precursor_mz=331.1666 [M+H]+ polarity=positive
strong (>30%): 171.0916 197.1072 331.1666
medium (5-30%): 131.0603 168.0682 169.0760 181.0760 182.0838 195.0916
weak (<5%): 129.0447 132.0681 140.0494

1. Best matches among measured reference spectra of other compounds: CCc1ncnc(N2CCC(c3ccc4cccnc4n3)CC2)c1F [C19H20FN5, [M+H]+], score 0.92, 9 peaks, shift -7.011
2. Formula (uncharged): C19H18N6
3. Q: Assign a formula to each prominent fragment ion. 197.1072 C13H13N2+; 181.0760 C12H9N2+; 171.0916 C11H11N2+; 168.0682 C11H8N2+; 131.0603 C8H7N2+
4. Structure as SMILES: c1cnc2nc(C3CCN(c4nccn5nccc45)CC3)ccc2c1
5. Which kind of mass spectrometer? Orbitrap ID-X, MSn scans merged into one pseudo-MS2
6. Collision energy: merged NCE 20/40/45/60
